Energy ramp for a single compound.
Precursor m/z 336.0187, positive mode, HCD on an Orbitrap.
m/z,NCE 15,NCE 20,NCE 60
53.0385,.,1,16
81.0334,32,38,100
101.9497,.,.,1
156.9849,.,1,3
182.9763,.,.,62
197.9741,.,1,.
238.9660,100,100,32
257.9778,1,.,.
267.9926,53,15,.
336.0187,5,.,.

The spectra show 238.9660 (C11H5Cl2O2+) as the strongest signal at low energy, with 81.0334 (C5H5O+) taking its place at high energy.
ADDUCT: [M+H]+
FORMULA: C16H11Cl2NO3
SMILES: O=C(NCc1ccco1)c1ccc(-c2ccc(Cl)c(Cl)c2)o1
